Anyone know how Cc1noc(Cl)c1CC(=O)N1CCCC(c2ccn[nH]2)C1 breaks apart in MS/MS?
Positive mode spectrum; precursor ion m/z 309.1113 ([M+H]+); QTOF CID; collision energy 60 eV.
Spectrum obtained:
mz,intensity,formula
70.0649,22,C4H8N+
75.9948,52,C2H3ClN+
80.0493,16,C5H6N+
81.0446,100,C4H5N2+
83.0603,22,C4H7N2+
107.0606,19,C6H7N2+
121.0766,15,C7H9N2+
123.0920,23,C7H11N2+
133.0757,13,C8H9N2+
135.0921,19,C8H11N2+
150.1027,14,C8H12N3+
Collision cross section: 164.2
